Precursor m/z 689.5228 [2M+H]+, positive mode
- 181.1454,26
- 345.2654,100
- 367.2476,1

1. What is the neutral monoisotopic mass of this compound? 344.2576
2. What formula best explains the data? C20H32N4O
3. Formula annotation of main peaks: 345.2654 C20H33N4O+, 181.1454 C9H17N4+
4. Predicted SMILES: Cn1cnnc1CC1CCN(C(=O)CC(C2CCC2)C2CCC2)CC1
5. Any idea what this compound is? 3,3-dicyclobutyl-1-{4-[(4-methyl-4H-1,2,4-triazol-3-yl)methyl]piperidin-1-yl}propan-1-one
6. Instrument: Bruker timsTOF Pro 2
7. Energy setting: 40 eV
8. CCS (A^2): 264.2
